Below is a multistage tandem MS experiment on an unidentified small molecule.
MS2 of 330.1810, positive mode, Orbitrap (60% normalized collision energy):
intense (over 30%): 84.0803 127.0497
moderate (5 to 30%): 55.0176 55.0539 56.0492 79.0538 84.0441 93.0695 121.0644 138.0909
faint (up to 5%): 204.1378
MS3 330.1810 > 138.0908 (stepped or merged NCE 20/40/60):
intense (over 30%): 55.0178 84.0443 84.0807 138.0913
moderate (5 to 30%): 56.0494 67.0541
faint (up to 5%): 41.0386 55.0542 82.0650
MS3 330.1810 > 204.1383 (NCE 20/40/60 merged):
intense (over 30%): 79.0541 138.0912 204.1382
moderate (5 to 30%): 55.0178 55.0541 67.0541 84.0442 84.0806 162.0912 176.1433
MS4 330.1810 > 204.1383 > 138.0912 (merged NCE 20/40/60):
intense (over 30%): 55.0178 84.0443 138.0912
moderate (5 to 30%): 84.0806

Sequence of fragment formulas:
C18H24N3O3+ -(C10H12N2O2)-> C8H12NO+
C18H24N3O3+ -(C5H6N2O2)-> C13H18NO+ -(C5H6)-> C8H12NO+
{"adduct": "[M+H]+", "formula": "C18H23N3O3", "smiles": "COc1cnc(OC2CCN(C(=O)C3CC4C=CC3C4)CC2)nc1", "name": "2-[(1-{bicyclo[2.2.1]hept-5-ene-2-carbonyl}piperidin-4-yl)oxy]-5-methoxypyrimidine"}
